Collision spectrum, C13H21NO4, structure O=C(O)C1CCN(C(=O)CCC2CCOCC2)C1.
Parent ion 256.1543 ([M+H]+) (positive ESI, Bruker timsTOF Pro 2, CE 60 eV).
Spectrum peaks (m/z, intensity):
65.0379 [6.6] / 67.0546 [27.4] / 68.0498 [26.4] / 69.0337 [24.0] / 70.0652 [100.0] / 77.0384 [51.9] / 78.0336 [5.4] / 79.0542 [38.1] / 81.0339 [3.0] / 81.0696 [17.3] / 87.0435 [7.9] / 91.0538 [16.2] / 93.0699 [18.1] / 95.0853 [17.4] / 96.0453 [6.7] / 98.0598 [64.6] / 103.0555 [3.4] / 105.0699 [6.6] / 112.0765 [7.6]
CCS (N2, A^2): 155.2
